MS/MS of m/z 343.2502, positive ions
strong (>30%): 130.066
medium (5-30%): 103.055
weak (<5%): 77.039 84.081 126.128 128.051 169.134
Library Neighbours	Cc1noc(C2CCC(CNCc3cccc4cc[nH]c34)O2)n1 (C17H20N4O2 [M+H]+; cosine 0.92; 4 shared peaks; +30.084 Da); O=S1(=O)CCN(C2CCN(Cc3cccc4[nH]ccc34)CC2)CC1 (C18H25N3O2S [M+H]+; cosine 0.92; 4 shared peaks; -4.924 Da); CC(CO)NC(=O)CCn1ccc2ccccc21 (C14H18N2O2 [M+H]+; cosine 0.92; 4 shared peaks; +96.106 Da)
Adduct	[M+H]+
Neutral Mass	342.2420
Candidate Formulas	C10H31FN10S (-2.5 ppm), C20H30N4O (+2.8 ppm), C10H28F2N10O (+4.0 ppm), C15H30F4N4 (+6.6 ppm), C17H34N4OS (-7.0 ppm); 13 CHNOPSFCl formulas within 10 ppm
Formula	C20H30N4O
Precursor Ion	C20H31N4O+
Fragments	169.134 C9H17N2O+; 130.066 C9H8N+; 126.128 C8H16N+; 84.081 C5H10N+; 77.039 C6H5+
Smiles	CCCN1CCC(NC(=O)N(CC)Cc2ccc3[nH]ccc3c2)CC1
Instrument	Bruker timsTOF Pro 2
Collision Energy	60 eV
Ccs	184.6
